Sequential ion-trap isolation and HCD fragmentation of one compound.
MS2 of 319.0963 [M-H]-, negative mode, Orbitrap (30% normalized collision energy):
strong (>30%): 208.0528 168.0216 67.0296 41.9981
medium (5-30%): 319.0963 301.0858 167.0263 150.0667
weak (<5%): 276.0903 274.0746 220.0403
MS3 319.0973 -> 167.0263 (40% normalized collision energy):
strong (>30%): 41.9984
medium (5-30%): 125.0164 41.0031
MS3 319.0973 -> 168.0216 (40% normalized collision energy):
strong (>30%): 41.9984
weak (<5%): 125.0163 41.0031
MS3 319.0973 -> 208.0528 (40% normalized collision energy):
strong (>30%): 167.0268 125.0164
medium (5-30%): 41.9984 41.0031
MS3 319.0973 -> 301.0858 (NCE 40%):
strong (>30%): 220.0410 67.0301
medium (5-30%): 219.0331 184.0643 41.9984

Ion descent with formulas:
C15H16ClN4O2- -(C7H9N3O)-> C8H7ClNO-
C15H16ClN4O2- -(C4H5N3O)-> C11H11ClNO-
C15H16ClN4O2- -(H2O)-> C15H14ClN4O-
1. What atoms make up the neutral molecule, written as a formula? C15H17ClN4O2
2. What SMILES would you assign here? Cc1cc(C(=O)NC(C)(Cn2cccn2)C(N)=O)ccc1Cl
